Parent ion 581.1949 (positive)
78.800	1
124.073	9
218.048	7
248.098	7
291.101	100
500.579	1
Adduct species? [2M+H]+. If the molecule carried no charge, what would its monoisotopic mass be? 290.0934. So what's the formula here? C14H15ClN4O. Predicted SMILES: Cc1c(Cl)cnc(N2CCCC3C(=O)NCC32)c1C#N. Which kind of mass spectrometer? Bruker timsTOF Pro 2. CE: 60 eV. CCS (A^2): 220.2.
